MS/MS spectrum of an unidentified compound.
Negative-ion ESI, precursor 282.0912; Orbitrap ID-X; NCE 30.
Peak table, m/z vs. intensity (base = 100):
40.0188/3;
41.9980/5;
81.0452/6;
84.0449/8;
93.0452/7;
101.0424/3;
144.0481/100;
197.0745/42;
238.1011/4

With [M-H]- as the ion type, we get M = 282.0912 + 1.0073 = 283.0985.
Considering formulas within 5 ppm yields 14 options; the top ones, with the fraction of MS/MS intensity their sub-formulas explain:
C10H19FNO5P 0.0 ppm, 35%
C7H18ClN7OS +1.0 ppm, 98%
C12H17N3O3S -2.1 ppm, 100%
Since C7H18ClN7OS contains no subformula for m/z 238.1011, and C12H17N3O3S yields C11H16N3OS-, the latter is preferred.
Best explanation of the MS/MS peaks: C12H17N3O3S (-2.1 ppm, RDBE 6).
Main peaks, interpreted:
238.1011 C11H16N3OS-, loss of carbon dioxide (CO2)
144.0481 C6H10NOS-, loss of C6H6N2O2
101.0424 C5H9S-, loss of C7H7N3O3
93.0452 C5H5N2-, loss of C7H11NO3S
84.0449 C4H6NO-, loss of C8H10N2O2S
81.0452 C4H5N2-, loss of C8H11NO3S
41.9980 CNO-, loss of C11H16N2O2S; cyanate
40.0188 C2H2N-, loss of C10H14N2O3S
Explained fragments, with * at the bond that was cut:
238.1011 *c1cc(CCNC(=O)C2CCSCC2)[nH]n1
144.0481 *NC(=O)C1CCSCC1
101.0424 *C1CCSCC1
93.0452 *CCc1cc(*)n[nH]1
These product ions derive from O=C(O)c1cc(CCNC(=O)C2CCSCC2)[nH]n1, molecular formula C12H17N3O3S.
